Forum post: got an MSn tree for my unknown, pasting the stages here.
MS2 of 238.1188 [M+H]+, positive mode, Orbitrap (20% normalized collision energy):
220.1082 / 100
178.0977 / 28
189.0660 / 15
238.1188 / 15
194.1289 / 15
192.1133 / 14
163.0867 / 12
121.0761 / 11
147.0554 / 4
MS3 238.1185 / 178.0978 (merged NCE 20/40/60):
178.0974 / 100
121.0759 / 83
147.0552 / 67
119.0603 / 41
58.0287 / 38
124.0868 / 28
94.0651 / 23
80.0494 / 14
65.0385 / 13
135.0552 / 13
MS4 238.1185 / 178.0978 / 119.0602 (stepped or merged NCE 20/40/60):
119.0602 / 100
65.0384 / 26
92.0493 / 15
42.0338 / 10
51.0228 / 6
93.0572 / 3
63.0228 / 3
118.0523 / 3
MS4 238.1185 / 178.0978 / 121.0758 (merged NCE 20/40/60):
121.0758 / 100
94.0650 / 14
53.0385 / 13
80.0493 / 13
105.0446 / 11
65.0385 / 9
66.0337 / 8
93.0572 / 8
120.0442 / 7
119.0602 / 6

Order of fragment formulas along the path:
C11H16N3O3+, minus C2H4O2 gives C9H12N3O+, minus C2H5NO gives C7H7N2+
C11H16N3O3+, minus C2H4O2 gives C9H12N3O+, minus C2H3NO gives C7H9N2+
Formula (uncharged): C11H15N3O3
Assigned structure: CN1C(=O)CCC(C(=O)O)C1c1cnn(C)c1
